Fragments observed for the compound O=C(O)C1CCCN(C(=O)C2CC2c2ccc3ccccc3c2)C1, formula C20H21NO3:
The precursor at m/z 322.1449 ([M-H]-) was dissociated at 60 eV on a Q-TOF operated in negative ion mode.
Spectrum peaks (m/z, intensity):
dominant | 165.0709 [C13H9-]
intermediate | 127.0550 [C10H7-], 128.0717 [C6H10NO2-], 141.0712 [C11H9-], 151.0555 [C12H7-], 152.0494, 192.0784, 193.0655 [C14H9O-]
Collision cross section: 191.9
